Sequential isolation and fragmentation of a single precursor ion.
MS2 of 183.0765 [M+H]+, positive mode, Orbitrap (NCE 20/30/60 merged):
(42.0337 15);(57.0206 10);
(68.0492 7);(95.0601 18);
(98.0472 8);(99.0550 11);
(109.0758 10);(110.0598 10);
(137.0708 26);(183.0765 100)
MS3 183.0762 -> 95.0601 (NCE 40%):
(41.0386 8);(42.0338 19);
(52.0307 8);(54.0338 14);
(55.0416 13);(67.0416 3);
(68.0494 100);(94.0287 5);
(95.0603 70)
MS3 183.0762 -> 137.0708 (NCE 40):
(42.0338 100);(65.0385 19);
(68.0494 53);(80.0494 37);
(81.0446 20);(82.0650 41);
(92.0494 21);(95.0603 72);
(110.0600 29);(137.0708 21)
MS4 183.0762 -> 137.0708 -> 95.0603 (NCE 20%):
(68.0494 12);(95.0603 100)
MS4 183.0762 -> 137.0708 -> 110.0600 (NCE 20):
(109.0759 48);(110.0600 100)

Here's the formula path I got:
C8H11N2O3+ -(C3H4O3)-> C5H7N2+
C8H11N2O3+ -(CH2O2)-> C7H9N2O+ -(C2H2O)-> C5H7N2+
C8H11N2O3+ -(CH2O2)-> C7H9N2O+ -(CHN)-> C6H8NO+
1. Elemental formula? C8H10N2O3
2. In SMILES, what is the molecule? Cn1cc(OC2(C(=O)O)CC2)cn1
